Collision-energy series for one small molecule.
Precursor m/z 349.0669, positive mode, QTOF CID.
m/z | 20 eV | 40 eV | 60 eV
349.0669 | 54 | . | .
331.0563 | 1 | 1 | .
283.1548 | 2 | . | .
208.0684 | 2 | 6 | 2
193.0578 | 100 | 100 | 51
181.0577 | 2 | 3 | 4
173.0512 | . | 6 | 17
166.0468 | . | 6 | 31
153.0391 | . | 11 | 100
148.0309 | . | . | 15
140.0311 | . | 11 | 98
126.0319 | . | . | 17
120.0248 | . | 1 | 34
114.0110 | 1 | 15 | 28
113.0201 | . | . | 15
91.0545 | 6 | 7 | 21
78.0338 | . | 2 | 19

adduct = [M+H]+
fragments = 193.0578 C10H7F2N2+; 173.0512 C10H6FN2+; 114.0110 C5H5ClN+; 113.0201 C6H3F2+; 78.0338 C5H4N+
formula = C16H11ClF2N4O
smiles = O=C(NCc1ccn(-c2c(F)cccc2F)n1)c1ccncc1Cl
name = 3-chloro-N-{[1-(2,6-difluorophenyl)-1H-pyrazol-3-yl]methyl}pyridine-4-carboxamide
